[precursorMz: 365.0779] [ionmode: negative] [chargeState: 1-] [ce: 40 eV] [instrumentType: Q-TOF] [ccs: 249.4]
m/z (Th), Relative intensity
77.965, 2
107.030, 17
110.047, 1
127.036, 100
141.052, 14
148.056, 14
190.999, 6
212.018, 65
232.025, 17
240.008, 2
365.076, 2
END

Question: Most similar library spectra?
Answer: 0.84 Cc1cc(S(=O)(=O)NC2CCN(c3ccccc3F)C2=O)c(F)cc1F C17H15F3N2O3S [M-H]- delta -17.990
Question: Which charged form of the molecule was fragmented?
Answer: [M-H]-
Question: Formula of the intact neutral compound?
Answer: C17H16F2N2O3S
Question: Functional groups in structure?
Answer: lactam, sulfonamide, benzene ring, aryl fluoride
Question: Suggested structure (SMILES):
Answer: Cc1cc(F)c(S(=O)(=O)NC2CCN(c3ccccc3)C2=O)cc1F
